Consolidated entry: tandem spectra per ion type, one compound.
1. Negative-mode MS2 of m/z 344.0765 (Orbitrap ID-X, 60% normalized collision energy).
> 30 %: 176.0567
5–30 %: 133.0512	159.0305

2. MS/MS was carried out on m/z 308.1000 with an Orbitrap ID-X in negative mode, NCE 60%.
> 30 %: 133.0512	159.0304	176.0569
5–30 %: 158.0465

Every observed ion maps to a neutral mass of 309.1071 from 344.0765 as [M+Cl]-, 309.1073 from 308.1000 as [M-H]-.
Assigned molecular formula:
C12H15N5O5
Product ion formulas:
from the [M+Cl]- precursor, 133.0512 C5H9O4-
Known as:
sangivamycin
Enter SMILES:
NC(=O)c1cn(C2OC(CO)C(O)C2O)c2ncnc(N)c12
Occurs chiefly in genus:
Streptomyces
